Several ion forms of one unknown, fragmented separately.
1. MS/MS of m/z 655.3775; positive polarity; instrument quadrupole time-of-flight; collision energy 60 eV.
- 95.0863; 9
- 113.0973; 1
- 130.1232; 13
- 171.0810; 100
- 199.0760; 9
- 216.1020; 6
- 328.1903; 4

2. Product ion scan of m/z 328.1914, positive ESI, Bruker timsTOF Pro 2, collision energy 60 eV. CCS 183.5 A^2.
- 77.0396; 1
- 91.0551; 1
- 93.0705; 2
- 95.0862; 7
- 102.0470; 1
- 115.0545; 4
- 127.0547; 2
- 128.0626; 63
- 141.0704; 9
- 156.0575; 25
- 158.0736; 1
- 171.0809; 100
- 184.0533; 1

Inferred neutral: 327.1851 from 655.3775 as [2M+H]+, 327.1841 from 328.1914 as [M+H]+
- From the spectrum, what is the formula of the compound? C20H25NO3
- Major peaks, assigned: from the [2M+H]+ precursor, 216.1020 C13H14NO2+; 199.0760 C13H11O2+; 171.0810 C12H11O+; 130.1232 C7H16NO+; 95.0863 C7H11+
- Can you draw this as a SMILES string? COc1ccc2cccc(CC(=O)NC3CCC(CO)CC3)c2c1
- Library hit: 2-(7-methoxynaphthalen-1-yl)-N-[(1s,4s)-4-(hydroxymethyl)cyclohexyl]acetamide
